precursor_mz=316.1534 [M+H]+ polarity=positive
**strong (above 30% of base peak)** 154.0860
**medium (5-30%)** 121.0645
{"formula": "C18H21NO4", "fragments": "154.0860 C8H12NO2+, 121.0645 C8H9O+", "smiles": "COc1ccc(CCC(=O)Nc2cc(OC)ccc2OC)cc1", "instrument": "Orbitrap ID-X", "collision_energy": "NCE 20"}
